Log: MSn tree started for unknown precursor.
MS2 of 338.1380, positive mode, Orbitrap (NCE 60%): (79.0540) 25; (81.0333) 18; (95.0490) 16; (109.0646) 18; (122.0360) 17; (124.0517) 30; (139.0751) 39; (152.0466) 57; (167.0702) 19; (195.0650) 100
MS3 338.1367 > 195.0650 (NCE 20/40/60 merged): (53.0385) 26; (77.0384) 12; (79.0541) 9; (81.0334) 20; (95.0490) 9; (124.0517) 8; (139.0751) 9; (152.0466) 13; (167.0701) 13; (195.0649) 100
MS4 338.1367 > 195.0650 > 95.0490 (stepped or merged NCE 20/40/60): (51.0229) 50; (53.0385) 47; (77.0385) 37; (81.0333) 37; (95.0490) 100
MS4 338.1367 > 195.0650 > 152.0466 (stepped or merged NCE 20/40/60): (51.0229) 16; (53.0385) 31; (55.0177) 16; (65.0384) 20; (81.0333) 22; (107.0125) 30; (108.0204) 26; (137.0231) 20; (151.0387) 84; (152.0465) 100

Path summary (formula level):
C20H20NO4+ -(C10H9N)-> C10H11O4+ -(C2H3O)-> C8H8O3+
ADDUCT: [M+H]+
FORMULA: C20H19NO4
NAME: 3,4,5-trimethoxy-N-(2-naphthyl)benzamide
SMILES: COc1cc(C(=O)Nc2ccc3ccccc3c2)cc(OC)c1OC
